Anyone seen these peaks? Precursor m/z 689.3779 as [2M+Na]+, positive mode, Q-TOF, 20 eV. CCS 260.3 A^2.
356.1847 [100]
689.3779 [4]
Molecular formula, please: C19H27NO4.
